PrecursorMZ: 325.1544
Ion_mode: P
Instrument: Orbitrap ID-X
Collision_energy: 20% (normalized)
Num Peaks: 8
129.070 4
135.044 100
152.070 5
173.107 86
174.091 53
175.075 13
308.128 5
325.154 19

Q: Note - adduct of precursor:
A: [M+H]+
Q: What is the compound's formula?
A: C19H20N2O3
Q: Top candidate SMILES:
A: COc1cccc(C(=O)NC2CCC(=O)NC2c2ccccc2)c1
